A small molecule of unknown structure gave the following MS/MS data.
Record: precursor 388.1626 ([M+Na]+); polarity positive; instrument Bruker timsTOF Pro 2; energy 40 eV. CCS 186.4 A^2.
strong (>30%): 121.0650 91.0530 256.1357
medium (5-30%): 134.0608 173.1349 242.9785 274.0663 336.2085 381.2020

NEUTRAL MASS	365.1739
FRAGMENTS	256.1357 C16H18NO2+; 134.0608 C8H8NO+; 121.0650 C8H9O+
FORMULA	C21H23N3O3
SMILES	O(Cc1cccc(OC)c1)c1cccc(NCc2noc(C3CC3)n2)c1C
